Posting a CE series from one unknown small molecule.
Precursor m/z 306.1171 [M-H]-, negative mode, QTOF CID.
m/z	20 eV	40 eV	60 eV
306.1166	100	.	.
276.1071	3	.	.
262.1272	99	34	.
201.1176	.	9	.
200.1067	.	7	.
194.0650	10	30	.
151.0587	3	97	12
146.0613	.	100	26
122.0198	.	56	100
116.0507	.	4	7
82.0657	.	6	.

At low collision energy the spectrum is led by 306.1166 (C16H20NO3S-); at high energy, 122.0198 (C7H6S-) takes over.
FRAGMENTS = 262.1272 C15H20NOS-; 194.0650 C10H12NOS-; 151.0587 C9H11S-; 146.0613 C9H8NO-; 122.0198 C7H6S-
FORMULA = C16H21NO3S
SMILES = CCSCc1ccc(C(=O)N2CCC(C)(C(=O)O)C2)cc1
